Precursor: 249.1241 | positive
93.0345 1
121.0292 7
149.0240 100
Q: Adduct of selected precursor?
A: [M+H]+
Q: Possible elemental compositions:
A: C10H17FN2O4 (-1.7 ppm), C13H16N2O3 (+2.9 ppm), C11H21O4P (-3.7 ppm), C11H13FN6 (-7.0 ppm); 10 CHNOPSFCl formulas within 10 ppm
Q: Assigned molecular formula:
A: C13H16N2O3
Q: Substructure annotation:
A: amide; primary amine; benzene ring; piperidine
Q: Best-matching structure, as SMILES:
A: NC1CCCN(C(=O)c2cccc3c2OCO3)C1
Q: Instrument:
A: Bruker timsTOF Pro 2
Q: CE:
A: 40 eV
Q: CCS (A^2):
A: 157.3
